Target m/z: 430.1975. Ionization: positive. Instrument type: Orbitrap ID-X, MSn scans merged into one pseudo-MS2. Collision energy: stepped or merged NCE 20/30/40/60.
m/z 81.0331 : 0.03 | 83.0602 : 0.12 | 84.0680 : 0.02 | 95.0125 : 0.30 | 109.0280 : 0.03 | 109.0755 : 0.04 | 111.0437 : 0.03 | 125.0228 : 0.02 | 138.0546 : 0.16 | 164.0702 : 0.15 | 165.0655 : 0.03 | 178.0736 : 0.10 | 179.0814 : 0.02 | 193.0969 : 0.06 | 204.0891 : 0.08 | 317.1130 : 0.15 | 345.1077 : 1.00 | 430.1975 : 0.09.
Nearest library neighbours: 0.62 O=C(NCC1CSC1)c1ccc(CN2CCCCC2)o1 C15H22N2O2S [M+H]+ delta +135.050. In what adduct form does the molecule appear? [M+H]+. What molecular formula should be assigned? C22H27N3O6. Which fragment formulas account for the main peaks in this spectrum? 345.1077 C17H17N2O6+, 317.1130 C16H17N2O5+, 164.0702 C9H10NO2+, 138.0546 C7H8NO2+, 95.0125 C5H3O2+. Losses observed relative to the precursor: C5H11N (piperidine) to 345.1077. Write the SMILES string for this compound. O=C(COc1coc(CN2CCN(C(=O)c3ccco3)CC2)cc1=O)N1CCCCC1.
